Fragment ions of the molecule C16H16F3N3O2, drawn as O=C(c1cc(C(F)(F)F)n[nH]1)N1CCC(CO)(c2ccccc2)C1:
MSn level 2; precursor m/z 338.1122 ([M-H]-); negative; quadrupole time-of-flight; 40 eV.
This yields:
- small peaks [≤ 5 %]: 191.031
- mid-size peaks [5–30 %]: 65.014 [C3HN2-]; 162.003 [C5HF3N2O-]; 178.024 [C5H3F3N3O-]
- big peaks [> 30 %]: 135.017 [C4H2F3N2-]; 308.101 [C15H13F3N3O-]
Collision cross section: 184.6
